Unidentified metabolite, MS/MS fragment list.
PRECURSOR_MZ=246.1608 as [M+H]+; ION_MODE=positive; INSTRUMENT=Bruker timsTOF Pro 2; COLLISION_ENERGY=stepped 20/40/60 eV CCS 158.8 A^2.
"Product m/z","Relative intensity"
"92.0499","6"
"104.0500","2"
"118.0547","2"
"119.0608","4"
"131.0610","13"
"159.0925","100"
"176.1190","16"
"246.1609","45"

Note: [M+H]+ assumed; M = 246.1608 - 1.0073 = 245.1535 Da.
Neutral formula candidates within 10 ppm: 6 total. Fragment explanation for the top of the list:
C11H20FN3O2 -1.8 ppm, 2%
C14H19N3O +2.9 ppm, 98%
C12H24NO2P -3.8 ppm, 2%
C13H24ClNO -4.6 ppm, 2%
C7H16FN9 +9.2 ppm, 94%
Going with C14H19N3O here - most fragments fit it, +2.9 ppm off, RDBE 7.
So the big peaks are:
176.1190 C10H14N3+, loss of C4H6O
159.0925 C10H11N2+, loss of C4H9NO
131.0610 C8H7N2+, loss of C6H13NO
119.0608 C7H7N2+, loss of C7H13NO
92.0499 C6H6N+, loss of C8H14N2O
These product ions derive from CCCC(=O)NCCCc1nc2ccccc2[nH]1, molecular formula C14H19N3O.
